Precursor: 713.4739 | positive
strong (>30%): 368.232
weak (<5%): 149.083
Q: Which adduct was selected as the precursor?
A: [2M+Na]+
Q: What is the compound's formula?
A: C20H31N3O2
Q: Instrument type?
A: Bruker timsTOF Pro 2
Q: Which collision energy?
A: stepped 20/40/60 eV
Q: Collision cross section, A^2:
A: 270.1
